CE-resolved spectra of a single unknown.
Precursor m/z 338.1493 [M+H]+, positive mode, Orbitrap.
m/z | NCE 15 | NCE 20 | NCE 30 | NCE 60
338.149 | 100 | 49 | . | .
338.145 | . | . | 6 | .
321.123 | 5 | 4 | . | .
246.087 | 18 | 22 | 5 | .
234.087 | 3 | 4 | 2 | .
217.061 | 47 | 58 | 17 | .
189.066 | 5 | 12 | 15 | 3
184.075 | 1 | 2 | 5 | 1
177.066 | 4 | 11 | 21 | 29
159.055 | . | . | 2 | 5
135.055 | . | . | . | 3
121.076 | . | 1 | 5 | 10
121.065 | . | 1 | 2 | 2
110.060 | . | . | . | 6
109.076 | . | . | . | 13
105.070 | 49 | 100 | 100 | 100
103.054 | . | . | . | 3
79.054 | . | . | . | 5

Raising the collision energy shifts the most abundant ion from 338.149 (C19H20N3O3+) to 105.070 (C8H9+).
1. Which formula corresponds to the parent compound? C19H19N3O3
2. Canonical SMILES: Cc1ccc(CNC(=O)COc2cc(=O)n3cccc(C)c3n2)cc1
